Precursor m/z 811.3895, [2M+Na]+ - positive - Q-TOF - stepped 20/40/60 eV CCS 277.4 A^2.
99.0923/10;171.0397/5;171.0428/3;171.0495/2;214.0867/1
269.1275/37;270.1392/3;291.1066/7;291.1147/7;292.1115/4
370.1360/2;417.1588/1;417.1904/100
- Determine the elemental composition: C22H26N4O3
- Peak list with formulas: 417.1904 C22H26N4NaO3+; 269.1275 C16H17N2O2+; 99.0923 C5H11N2+
- Can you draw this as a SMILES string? CC(C)(C)c1nc(CN2CCN(C(=O)c3cc4ccccc4cc3O)CC2)no1
